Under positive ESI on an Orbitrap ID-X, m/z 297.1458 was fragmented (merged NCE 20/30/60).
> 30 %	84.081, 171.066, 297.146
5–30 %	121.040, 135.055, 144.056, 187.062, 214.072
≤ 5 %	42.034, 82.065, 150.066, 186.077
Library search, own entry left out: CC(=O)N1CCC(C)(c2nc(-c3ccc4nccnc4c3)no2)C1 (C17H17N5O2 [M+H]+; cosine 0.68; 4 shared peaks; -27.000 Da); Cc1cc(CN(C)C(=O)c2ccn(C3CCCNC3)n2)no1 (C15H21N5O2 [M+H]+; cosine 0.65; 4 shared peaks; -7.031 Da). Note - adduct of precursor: [M+H]+. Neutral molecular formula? C15H16N6O. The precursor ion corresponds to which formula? C15H17N6O+. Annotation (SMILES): CN1CCCC1c1nc(-c2ccnc(-n3ccnc3)c2)no1.
